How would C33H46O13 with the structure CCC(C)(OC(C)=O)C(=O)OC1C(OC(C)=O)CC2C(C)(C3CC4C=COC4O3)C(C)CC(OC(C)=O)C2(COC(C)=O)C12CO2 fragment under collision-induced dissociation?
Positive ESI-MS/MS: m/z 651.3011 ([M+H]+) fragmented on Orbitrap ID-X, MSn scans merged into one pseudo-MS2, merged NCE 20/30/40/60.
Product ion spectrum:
<pre>
73.065=100 (C4H9O+)
201.127=55
311.164=44
173.133=43
143.070=27 (C7H11O3+)
202.078=26
83.049=20 (C5H7O+)
293.154=17
183.117=16
131.085=15 (C10H11+)
371.185=12 (C22H27O5+)
111.044=12 (C6H7O2+)
</pre>
